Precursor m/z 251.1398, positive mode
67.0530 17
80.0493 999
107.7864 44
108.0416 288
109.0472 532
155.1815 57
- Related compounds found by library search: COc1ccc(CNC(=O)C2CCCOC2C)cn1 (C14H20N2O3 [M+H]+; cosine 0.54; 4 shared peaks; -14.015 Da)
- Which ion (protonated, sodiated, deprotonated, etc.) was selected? [M+H]+
- Formula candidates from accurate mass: C13H18N2O3 (+3.1 ppm), C11H23O4P (-3.5 ppm), C8H19ClN6O (+6.5 ppm), C7H19N6O2P (+7.2 ppm), C13H18F4 (-7.8 ppm); 9 CHNOPSFCl formulas within 10 ppm
- MolecularFormula: C13H18N2O3
- Compound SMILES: C1(N(CCOC)C(=O)c2ccc(C)[nH]c2=O)CC1
- What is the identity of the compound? N-cyclopropyl-N-(2-methoxyethyl)-6-methyl-2-oxo-1,2-dihydropyridine-3-carboxamide
- MS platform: Bruker timsTOF Pro 2
- CE: 60 eV
